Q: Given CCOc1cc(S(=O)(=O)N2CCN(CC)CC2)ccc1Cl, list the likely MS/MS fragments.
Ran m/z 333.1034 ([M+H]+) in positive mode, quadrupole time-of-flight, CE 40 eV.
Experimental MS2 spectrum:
- strong [>30%]: 72.081 [C4H10N+], 99.092 [C5H11N2+]
- medium [5-30%]: 71.073 [C4H9N+], 113.108 [C6H13N2+], 114.115 [C6H14N2+]
- weak [<5%]: 84.081 [C5H10N+], 142.990, 155.026 [C8H8ClO+]
Collision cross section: 177.9
